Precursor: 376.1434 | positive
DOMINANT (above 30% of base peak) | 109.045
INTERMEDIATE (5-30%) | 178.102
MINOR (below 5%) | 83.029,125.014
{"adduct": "[M+Na]+", "neutral_mass": "353.1540", "formula": "C20H20FN3O2", "smiles": "COc1ccc(-c2nc(CN(Cc3ccccc3F)C3CC3)no2)cc1", "instrument": "Bruker timsTOF Pro 2", "collision_energy": "40 eV", "ccs": "189.8"}
